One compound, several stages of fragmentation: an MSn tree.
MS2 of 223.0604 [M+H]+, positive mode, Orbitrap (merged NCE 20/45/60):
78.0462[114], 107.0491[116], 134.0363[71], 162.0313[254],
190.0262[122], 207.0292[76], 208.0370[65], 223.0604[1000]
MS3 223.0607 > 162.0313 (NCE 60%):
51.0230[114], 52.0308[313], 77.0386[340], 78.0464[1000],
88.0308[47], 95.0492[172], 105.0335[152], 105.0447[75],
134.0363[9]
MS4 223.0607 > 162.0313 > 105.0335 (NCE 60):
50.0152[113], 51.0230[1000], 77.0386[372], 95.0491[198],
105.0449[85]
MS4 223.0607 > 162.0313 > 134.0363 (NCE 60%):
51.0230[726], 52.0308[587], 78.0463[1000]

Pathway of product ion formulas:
C11H11O5+ -(C2H5O2)-> C9H6O3+ -(CO)-> C8H6O2+
1. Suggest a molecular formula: C11H10O5
2. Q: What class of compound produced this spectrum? Phenylpropanoids and polyketides > Coumarins and derivatives > Hydroxycoumarins
3. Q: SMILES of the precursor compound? COc1cc2ccc(=O)oc2c(O)c1OC
4. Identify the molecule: Fraxidin
5. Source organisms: Saposhnikovia divaricata, Salsola laricifolia and 9 more
